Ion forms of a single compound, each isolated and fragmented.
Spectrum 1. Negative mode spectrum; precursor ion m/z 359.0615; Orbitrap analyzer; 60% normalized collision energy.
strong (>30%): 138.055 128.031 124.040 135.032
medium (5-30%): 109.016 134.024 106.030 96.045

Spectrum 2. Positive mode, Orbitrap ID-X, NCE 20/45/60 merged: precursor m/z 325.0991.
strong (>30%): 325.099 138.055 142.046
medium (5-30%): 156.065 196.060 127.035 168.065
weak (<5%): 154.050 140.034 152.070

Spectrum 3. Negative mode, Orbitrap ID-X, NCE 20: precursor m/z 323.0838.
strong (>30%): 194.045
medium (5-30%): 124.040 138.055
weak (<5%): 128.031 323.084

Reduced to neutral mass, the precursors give 324.0921 from 359.0615 as [M+Cl]-; 324.0918 from 325.0991 as [M+H]+; 324.0911 from 323.0838 as [M-H]-.
{"formula": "C15H14F2N2O4", "fragments": "from the [M-H]- precursor, 194.045 C9H8NO4-; 138.055 C7H8NO2-; 128.031 C6H4F2N-; 124.040 C6H6NO2-", "smiles": "C(C(=O)Nc1ccc(F)cc1F)n1cc(OC)c(=O)cc1CO"}
